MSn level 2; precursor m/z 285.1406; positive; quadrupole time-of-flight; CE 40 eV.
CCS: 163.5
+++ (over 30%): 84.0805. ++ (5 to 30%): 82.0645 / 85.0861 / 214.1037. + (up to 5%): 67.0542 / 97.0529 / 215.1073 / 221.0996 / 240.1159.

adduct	[M+H]+
formula	C14H18F2N2O2
smiles	CC(N)C(=O)N1CCC(Oc2ccc(F)cc2F)CC1
